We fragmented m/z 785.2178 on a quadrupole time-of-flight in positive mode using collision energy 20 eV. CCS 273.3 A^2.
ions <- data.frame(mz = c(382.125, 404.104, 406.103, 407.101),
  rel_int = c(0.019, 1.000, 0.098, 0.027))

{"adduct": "[2M+Na]+", "formula": "C20H19N3O3S", "fragments": "404.104 C20H19N3NaO3S+", "rdbe": "13"}
